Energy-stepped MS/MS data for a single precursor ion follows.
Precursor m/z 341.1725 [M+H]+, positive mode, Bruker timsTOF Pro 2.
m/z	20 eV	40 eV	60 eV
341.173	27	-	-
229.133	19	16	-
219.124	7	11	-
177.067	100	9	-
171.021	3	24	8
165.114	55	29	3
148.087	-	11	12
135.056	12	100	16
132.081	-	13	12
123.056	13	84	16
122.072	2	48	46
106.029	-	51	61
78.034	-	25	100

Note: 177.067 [C9H9N2O2+] is the top peak at low CE, replaced by 78.034 [C5H4N+] once the energy is high.
Formula	C17H20N6O2
Smiles	n1cccnc1N1CCN(C(=O)CCNC(=O)c2ccccn2)CC1
